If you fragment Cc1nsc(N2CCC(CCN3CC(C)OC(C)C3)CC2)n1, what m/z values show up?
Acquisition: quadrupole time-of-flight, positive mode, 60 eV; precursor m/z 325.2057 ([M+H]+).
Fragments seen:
{"productMz": [74.006,87.001,109.078,128.028,137.108,142.043,154.044,210.106], "I": [0.15,0.36,0.14,1.00,0.33,0.16,0.14,0.19]}
